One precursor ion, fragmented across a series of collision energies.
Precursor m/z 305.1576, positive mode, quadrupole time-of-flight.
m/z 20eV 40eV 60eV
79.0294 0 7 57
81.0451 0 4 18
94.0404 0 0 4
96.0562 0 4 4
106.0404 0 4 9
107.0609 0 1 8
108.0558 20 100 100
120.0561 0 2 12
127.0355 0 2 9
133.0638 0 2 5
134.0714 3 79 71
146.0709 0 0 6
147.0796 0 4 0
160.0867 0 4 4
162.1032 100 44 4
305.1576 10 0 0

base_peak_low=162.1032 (C9H12N3+); base_peak_high=108.0558 (C5H6N3+)
Adduct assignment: [M+H]+. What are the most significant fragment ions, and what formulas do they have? 162.1032 C9H12N3+; 134.0714 C7H8N3+; 120.0561 C6H6N3+; 108.0558 C5H6N3+; 81.0451 C4H5N2+; 79.0294 C4H3N2+. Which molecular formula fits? C16H18F2N4. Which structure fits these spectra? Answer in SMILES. Fc1ccc(F)c(CNC2CCN(c3ncccn3)CC2)c1.
